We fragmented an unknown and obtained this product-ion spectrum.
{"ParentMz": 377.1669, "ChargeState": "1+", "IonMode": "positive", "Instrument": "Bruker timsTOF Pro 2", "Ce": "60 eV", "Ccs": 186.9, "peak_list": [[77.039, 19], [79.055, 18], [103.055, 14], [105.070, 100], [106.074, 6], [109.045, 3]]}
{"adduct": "[M+H]+", "neutral_mass": "376.1587", "fragments": "109.045 C7H6F+", "diagnostic_ions": "109.045 = fluorobenzyl", "formula": "C23H21FN2O2", "name": "5-fluoro-N-[(2-methylphenyl)methyl]-N-[(pyridin-2-yl)methyl]-2,3-dihydro-1-benzofuran-2-carboxamide", "smiles": "Cc1ccccc1CN(Cc1ccccn1)C(=O)C1Cc2cc(F)ccc2O1"}
